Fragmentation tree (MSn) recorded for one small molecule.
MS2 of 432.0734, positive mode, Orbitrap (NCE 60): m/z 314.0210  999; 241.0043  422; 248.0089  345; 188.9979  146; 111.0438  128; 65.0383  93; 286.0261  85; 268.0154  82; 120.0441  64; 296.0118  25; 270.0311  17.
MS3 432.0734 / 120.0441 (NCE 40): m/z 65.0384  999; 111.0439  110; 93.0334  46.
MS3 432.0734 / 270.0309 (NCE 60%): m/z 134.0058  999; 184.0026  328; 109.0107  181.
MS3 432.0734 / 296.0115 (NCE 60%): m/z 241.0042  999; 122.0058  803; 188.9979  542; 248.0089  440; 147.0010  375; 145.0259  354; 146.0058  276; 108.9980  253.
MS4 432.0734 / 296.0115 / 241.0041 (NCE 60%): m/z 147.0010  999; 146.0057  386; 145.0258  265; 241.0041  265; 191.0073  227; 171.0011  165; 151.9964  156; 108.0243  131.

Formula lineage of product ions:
C19H13F3N5O2S+, minus C12H7F3N4OS gives C7H6NO+
C19H13F3N5O2S+, minus C8H6N2O2 gives C11H7F3N3S+
C19H13F3N5O2S+, minus C7H8N2O gives C12H5F3N3OS+, minus C2HNO gives C10H4F3N2S+
1. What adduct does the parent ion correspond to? [M+H]+
2. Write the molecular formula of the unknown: C19H12F3N5O2S
3. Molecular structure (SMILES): FC(F)(F)c1cc(-c2cccs2)nc2cc(C(=O)NN=Cc3cccc(O)c3)nn12
